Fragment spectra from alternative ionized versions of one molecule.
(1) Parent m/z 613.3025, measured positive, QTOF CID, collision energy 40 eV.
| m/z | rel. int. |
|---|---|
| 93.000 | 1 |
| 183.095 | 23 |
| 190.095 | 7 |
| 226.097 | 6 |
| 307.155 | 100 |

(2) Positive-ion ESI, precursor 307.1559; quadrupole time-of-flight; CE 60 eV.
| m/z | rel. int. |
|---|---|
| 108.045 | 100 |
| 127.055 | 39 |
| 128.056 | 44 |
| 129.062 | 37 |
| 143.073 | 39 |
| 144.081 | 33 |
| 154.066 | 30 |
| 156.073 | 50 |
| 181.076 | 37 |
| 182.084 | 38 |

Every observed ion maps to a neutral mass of 306.1476 from 613.3025 as [2M+H]+, 306.1486 from 307.1559 as [M+H]+.
What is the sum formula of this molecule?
C18H18N4O
Write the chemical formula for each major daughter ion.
from the [M+H]+ precursor, 182.084 C12H10N2+; 181.076 C12H9N2+; 154.066 C11H8N+; 108.045 C6H6NO+
Structure, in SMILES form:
c1(C(=O)N2CCc3c(cnn3-c3ccccc3)C2)cccn1C
Best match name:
1-methyl-2-{1-phenyl-1H,4H,5H,6H,7H-pyrazolo[4,3-c]pyridine-5-carbonyl}-1H-pyrrole
